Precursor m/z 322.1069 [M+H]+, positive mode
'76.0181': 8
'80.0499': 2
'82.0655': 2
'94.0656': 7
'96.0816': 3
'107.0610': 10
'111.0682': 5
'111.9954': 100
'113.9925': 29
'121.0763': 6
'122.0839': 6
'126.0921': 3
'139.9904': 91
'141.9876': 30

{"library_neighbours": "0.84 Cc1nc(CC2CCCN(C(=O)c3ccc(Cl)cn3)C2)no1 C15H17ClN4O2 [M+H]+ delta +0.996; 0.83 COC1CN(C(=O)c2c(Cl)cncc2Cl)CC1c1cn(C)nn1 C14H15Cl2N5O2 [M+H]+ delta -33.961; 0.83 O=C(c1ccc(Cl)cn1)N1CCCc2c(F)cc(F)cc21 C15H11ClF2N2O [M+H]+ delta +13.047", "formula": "C14H16ClN5O2", "smiles": "COC1CN(C(=O)c2cncc(Cl)c2)CC1c1cn(C)nn1", "instrument": "Bruker timsTOF Pro 2", "collision_energy": "40 eV", "ccs": "174.6"}
